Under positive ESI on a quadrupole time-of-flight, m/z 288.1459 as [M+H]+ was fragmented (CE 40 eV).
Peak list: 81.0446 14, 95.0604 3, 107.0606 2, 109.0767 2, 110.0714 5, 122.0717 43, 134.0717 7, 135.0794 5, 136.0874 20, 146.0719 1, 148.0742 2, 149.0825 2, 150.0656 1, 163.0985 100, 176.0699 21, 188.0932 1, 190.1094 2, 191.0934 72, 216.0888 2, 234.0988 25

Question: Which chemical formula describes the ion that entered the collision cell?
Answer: C14H18N5O2+
Question: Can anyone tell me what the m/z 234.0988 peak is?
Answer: C10H12N5O2+
Question: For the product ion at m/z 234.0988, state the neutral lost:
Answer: C4H6
Question: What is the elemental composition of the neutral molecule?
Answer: C14H17N5O2
Question: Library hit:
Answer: 3-(but-2-en-1-yl)-1,6,7-trimethyl-1H,2H,3H,4H,8H-imidazo[1,2-g]purine-2,4-dione
Question: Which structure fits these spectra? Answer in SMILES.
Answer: CC=CCn1c(=O)c2c(nc3[nH]c(C)c(C)n32)n(C)c1=O
